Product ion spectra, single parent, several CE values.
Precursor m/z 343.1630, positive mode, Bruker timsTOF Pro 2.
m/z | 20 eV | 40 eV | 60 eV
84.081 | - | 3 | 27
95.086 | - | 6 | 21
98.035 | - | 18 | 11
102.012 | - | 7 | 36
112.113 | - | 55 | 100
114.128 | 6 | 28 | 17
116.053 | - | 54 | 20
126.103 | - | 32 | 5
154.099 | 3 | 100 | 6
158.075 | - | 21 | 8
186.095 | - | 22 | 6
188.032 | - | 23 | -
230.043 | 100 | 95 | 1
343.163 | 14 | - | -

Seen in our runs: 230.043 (C8H12N3OS2+) tops the low-energy scan, 112.113 (C7H14N+) tops the high-energy scan.
{"adduct": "[M+H]+", "fragments": "230.043 C8H12N3OS2+; 188.032 C6H10N3S2+; 186.095 C9H16NOS+; 158.075 C6H12N3S+; 116.053 C5H10NS+; 114.128 C7H16N+; 112.113 C7H14N+; 102.012 C2H4N3S+", "formula": "C15H26N4OS2", "smiles": "C1(CC)CCCCN1C(=O)CSc1nnc(NCC(C)C)s1"}
